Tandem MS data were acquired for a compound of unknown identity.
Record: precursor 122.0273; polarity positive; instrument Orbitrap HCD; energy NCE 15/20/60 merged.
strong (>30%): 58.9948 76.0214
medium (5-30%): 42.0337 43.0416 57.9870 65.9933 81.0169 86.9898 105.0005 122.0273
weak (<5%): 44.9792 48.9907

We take [M+H]+, so the intact neutral weighs 122.0273 - 1.0073 = 121.0200 Da.
Single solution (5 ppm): C3H7NO2S, +2.3 ppm, RDBE 1.
Fragment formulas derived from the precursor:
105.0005 C3H5O2S+, loss of ammonia (H3N)
86.9898 C3H3OS+, loss of H5NO
76.0214 C2H6NS+, loss of formic acid (or H2O + CO) (CH2O2)
58.9948 C2H3S+, loss of CH5NO2
57.9870 C2H2S+, loss of CH6NO2
43.0416 C2H5N+, loss of CH3O2S
42.0337 C2H4N+, loss of CH4O2S
Possible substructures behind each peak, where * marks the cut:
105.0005 *C(CS)C(=O)O
86.9898 *C(=O)C(*)CS
76.0214 *C(N)CS
Name: L-cysteine; Formula: C3H7NO2S; SMILES: NC(CS)C(=O)O
Biosynthetic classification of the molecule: Amino acids and Peptides / Small peptides
